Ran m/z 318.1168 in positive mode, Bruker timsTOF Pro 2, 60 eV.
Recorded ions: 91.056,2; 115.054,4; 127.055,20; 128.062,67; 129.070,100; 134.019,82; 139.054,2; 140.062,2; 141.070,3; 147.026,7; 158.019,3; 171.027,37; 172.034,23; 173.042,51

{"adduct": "[M+H]+", "formula": "C17H19NO3S", "smiles": "COC(=O)C1CC(O)CN1Cc1cc(-c2ccccc2)cs1"}
